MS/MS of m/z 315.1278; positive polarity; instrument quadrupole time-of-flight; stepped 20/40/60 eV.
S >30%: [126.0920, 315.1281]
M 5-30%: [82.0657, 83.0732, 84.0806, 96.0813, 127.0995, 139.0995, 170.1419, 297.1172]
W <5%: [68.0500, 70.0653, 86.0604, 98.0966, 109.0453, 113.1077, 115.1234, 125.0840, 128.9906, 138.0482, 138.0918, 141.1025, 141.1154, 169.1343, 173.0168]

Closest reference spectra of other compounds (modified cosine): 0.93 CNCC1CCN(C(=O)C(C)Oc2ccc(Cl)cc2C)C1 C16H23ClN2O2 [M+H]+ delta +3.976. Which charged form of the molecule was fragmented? [M+H]+. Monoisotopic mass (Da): 314.1197. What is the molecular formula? C15H20ClFN2O2. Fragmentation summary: 297.1172 C15H19ClFN2O+; 170.1419 C9H18N2O+; 139.0995 C8H13NO+; 127.0995 C7H13NO+; 126.0920 C7H12NO+; 84.0806 C5H10N+; 83.0732 C5H9N+; 82.0657 C5H8N+. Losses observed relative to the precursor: H2O (water) to 297.1172. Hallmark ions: 109.0453 = fluorobenzyl. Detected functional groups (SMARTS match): amide; secondary amine; benzene ring; pyrrolidine; aryl fluoride; aryl chloride. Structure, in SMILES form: CNCC1CCN(C(=O)C(C)Oc2ccc(F)cc2Cl)C1.
